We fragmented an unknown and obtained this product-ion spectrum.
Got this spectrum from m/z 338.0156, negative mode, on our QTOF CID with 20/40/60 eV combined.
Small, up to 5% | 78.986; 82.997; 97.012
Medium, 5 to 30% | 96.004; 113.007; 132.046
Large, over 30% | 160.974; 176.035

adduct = [M-H]-
neutral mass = 339.0235
precursor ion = C14H12NO5S2-
fragments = 176.035 C9H6NO3-, 160.974 C5H5O2S2-, 132.046 C8H6NO-, 113.007 C5H5OS-, 82.997 C4H3S-
formula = C14H13NO5S2
rdbe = 9
groups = carboxylic acid; amide; benzene ring; thiophene
smiles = CS(=O)(=O)c1ccsc1C(=O)NCc1cccc(C(=O)O)c1
